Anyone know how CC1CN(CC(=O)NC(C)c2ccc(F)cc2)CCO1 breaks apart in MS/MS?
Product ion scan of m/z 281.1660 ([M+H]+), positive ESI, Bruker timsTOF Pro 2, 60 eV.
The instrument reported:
[(70.065,4) = C4H8N+; (75.023,2) = C6H3+; (77.039,62) = C6H5+; (84.081,9) = C5H10N+; (95.030,5) = C6H4F+; (96.081,6) = C6H10N+; (97.045,6) = C6H6F+; (99.068,5) = C5H9NO+; (101.039,4); (102.046,6) = C8H6+; (103.055,100) = C8H7+; (114.092,19) = C6H12NO+; (121.045,4) = C8H6F+; (123.061,21) = C8H8F+]
